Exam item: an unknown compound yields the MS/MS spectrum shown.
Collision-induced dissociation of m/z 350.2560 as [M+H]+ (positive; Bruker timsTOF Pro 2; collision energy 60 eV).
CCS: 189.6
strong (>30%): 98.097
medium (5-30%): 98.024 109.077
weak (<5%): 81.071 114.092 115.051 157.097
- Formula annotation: C18H31N5O2
- Identify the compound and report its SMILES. Cc1n[nH]c(C)c1C1CCCCCN1C(=O)NCCC(=O)NC(C)C
